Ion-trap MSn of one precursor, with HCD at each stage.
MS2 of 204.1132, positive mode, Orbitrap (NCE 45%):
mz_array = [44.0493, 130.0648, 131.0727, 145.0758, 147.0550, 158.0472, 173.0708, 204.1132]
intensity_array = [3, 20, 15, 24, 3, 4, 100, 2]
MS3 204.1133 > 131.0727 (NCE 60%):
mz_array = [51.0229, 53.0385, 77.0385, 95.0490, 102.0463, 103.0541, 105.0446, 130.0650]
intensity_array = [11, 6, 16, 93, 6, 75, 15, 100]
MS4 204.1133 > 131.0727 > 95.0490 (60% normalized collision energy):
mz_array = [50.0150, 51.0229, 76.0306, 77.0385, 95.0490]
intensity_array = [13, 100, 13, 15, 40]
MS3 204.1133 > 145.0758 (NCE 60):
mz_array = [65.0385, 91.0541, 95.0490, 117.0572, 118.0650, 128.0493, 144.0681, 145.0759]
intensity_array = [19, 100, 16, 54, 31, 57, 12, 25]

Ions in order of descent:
C11H14N3O+ -(C2H5NO)-> C9H9N2+
{"adduct": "[M+H]+", "formula": "C11H13N3O", "name": "Sumanirole", "smiles": "CNC1Cc2cccc3[nH]c(=O)n(c23)C1"}
